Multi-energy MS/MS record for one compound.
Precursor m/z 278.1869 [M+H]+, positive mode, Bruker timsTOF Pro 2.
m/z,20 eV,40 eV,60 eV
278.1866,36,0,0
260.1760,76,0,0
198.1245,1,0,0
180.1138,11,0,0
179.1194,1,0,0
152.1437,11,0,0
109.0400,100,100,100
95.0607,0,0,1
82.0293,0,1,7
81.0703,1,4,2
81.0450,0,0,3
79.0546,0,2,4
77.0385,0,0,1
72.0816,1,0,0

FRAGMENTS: 260.1760 C15H22N3O+, 180.1138 C9H14N3O+, 152.1437 C10H18N+, 109.0400 C5H5N2O+
FORMULA: C15H23N3O2
SMILES: Cn1cc(C(=O)N2CC(C)(C)OC3(CCCC3)C2)cn1
